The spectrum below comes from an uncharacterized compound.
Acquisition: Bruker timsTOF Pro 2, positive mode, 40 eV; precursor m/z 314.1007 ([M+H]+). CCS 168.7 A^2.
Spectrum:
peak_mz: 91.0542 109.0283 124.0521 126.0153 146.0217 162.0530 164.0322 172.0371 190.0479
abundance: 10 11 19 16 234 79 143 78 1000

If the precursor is [M+H]+, then M = 314.1007 - 1.0073 = 313.0934 Da.
Exam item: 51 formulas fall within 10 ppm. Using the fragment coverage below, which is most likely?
C11H16N5O4P -1.8 ppm, 100%
C12H16ClN5O3 -2.4 ppm, 100%
C15H14F3NO3 +2.7 ppm, 100%
C13H11N7O3 +3.5 ppm, 100%
Fragment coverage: C15H14F3NO3 equals C13H11N7O3. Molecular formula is C15H14F3NO3 (+2.7 ppm, RDBE 8).
Formulas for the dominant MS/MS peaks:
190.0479 C8H7F3NO+, loss of C7H8O2
172.0371 C8H5F3N+, loss of C7H10O3
164.0322 C6H5F3NO+, loss of C9H10O2
162.0530 C7H7F3N+, loss of C8H8O3
146.0217 C6H3F3N+, loss of C9H12O3
Substructure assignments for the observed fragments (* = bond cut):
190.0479 *CCn1cc(C(F)(F)F)ccc1=O
164.0322 *n1cc(C(F)(F)F)ccc1=O
Note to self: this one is COc1ccc(OCCn2cc(C(F)(F)F)ccc2=O)cc1, C15H14F3NO3.
